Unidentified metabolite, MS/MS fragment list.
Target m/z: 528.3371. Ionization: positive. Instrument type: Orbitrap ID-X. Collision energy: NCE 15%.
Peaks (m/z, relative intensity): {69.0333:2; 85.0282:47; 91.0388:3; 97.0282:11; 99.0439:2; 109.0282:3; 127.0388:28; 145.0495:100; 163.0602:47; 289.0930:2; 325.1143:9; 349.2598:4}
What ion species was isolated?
[M+NH4]+
Determine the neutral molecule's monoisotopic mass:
510.3040
Which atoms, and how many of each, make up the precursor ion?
C24H50NO11+
What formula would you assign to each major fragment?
163.0602 C6H11O5+; 145.0495 C6H9O4+; 127.0388 C6H7O3+; 97.0282 C5H5O2+; 85.0282 C4H5O2+
What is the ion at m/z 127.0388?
C6H7O3+
Deduce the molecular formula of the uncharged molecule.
C24H46O11
Which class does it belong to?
Fatty Acyls / Fatty acyl glycosides
Tentative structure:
CCCCCCCCCCCCOC1OC(CO)C(OC2OC(CO)C(O)C(O)C2O)C(O)C1O
